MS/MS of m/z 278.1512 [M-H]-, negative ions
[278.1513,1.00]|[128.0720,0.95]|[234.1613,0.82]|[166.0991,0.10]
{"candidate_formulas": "C14H21N3O3 (+0.7 ppm), C9H22ClN7O (+3.7 ppm), C13H26ClNO3 (-5.9 ppm), C14H24ClF2N (+7.0 ppm), C12H20F3N3O (+9.4 ppm); 11 CHNOPSFCl formulas within 10 ppm", "formula": "C14H21N3O3", "smiles": "Cc1nn(C)cc1CCC(=O)N1CCCC(C(=O)O)C1", "instrument": "Bruker timsTOF Pro 2", "collision_energy": "20 eV", "ccs": "164.8"}
